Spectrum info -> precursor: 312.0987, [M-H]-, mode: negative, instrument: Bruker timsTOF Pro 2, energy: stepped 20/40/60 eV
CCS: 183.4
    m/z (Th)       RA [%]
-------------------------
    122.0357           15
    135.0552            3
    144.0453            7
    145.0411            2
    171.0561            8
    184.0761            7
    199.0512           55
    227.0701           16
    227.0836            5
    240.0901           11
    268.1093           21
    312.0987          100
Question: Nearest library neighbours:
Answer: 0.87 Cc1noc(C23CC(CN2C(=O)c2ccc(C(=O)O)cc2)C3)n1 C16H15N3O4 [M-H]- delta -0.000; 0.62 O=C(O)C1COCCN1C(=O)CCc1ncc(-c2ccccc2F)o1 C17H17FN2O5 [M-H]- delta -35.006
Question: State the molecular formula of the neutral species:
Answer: C16H15N3O4
Question: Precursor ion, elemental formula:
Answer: C16H14N3O4-
Question: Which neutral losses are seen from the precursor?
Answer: CO2 (carbon dioxide) to 268.1093
Question: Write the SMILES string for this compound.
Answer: OC(=O)c1cccc(C(=O)N2CC3CC2(c2nc(C)no2)C3)c1
